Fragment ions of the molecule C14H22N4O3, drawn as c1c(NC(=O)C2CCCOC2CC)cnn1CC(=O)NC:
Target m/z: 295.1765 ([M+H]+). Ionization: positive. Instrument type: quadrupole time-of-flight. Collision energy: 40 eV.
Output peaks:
# Abundant
95.0862 / 96.0563 / 113.0966 / 122.0354 / 155.0931
# Less abundant
71.0496 / 93.0702 / 98.0721 / 99.0562 / 108.0566 / 125.0826 / 126.0671 / 136.0875 / 150.0672 / 153.0779 / 176.0828 / 181.0726 / 195.1249 / 218.1299 / 236.1391
